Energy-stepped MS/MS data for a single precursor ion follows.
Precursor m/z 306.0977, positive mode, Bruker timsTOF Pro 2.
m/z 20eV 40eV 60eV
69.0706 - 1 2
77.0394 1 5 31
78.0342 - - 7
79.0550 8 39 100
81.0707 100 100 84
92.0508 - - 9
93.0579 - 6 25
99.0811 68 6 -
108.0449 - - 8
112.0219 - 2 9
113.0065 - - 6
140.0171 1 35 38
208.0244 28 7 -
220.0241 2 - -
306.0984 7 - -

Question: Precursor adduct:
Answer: [M+H]+
Question: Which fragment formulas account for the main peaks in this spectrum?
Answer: 208.0244 C7H8F2NO2S+; 99.0811 C6H11O+; 81.0707 C6H9+
Question: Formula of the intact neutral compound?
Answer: C13H17F2NO3S
Question: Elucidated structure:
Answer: O=S(=O)(c1ccccc1NC1CCCOCC1)C(F)F
